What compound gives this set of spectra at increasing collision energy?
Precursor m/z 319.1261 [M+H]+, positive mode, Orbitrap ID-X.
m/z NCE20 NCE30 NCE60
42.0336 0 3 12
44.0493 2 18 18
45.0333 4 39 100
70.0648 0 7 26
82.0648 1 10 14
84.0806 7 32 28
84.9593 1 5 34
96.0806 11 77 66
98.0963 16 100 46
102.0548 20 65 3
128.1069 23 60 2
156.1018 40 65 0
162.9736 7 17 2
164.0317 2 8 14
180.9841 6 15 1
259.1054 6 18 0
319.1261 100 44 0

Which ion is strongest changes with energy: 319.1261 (C14H18F3N2O3+) at the low end, 45.0333 (C2H5O+) at the high end.
FRAGMENTS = 259.1054 C12H14F3N2O+, 164.0317 C6H5F3NO+, 156.1018 C8H14NO2+, 128.1069 C7H14NO+, 102.0548 C4H8NO2+, 98.0963 C6H12N+, 96.0806 C6H10N+, 84.0806 C5H10N+
FORMULA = C14H17F3N2O3
SMILES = COCC(=O)N1CCC(COc2cccc(C(F)(F)F)n2)C1
